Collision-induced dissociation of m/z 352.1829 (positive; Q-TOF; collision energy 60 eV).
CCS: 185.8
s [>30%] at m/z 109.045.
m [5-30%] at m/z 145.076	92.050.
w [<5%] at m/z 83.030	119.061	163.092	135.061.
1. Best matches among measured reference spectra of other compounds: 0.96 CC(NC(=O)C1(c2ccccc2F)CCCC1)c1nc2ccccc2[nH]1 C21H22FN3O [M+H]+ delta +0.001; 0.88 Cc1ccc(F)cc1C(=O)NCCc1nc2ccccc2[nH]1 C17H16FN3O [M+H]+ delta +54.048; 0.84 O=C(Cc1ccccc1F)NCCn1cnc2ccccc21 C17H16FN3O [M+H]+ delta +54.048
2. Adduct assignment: [M+H]+
3. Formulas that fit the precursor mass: C21H22FN3O (+2.7 ppm), C14H30N3O3PS (+3.1 ppm), C21H25N3S (-3.7 ppm), C17H28ClF2NO2 (-5.8 ppm); 40 CHNOPSFCl formulas within 10 ppm
4. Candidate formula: C21H22FN3O
5. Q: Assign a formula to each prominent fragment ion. 145.076 C9H9N2+; 109.045 C7H6F+; 92.050 C6H6N+
6. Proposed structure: CC(NC(=O)C1(c2ccc(F)cc2)CCCC1)c1nc2ccccc2[nH]1
7. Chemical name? N-[(1S)-1-(1H-1,3-benzodiazol-2-yl)ethyl]-1-(4-fluorophenyl)cyclopentane-1-carboxamide
